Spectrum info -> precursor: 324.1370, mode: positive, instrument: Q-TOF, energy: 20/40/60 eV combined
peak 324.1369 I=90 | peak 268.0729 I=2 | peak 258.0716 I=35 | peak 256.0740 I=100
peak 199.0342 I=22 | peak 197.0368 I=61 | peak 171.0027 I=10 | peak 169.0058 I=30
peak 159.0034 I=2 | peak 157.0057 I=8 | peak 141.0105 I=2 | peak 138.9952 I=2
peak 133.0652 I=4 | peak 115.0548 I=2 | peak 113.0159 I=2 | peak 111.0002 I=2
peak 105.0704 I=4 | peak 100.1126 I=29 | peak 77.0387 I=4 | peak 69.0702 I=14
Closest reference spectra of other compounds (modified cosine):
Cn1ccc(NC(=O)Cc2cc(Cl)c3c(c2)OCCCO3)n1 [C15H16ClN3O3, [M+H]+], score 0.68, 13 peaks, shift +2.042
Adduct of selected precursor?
[M+H]+
Calculate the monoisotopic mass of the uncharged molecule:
323.1288
Chemical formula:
C17H22ClNO3
Identify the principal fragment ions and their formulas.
256.0740 C12H15ClNO3+; 197.0368 C10H10ClO2+; 169.0058 C8H6ClO2+
Name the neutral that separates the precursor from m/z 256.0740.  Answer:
C5H8
Contained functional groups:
amide; benzene ring; aryl chloride
Structure, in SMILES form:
CC(C1CC1)N(C)C(=O)Cc1cc(Cl)c2c(c1)OCCCO2
